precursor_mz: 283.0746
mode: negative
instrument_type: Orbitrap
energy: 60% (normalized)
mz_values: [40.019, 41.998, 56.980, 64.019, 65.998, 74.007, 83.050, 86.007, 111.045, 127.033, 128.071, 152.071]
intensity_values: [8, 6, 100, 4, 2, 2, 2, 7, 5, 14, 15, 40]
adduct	[M-H]-
formula	C12H16N2O4S
smiles	O=C(O)c1csc(CCNC(=O)C2CCCCO2)n1
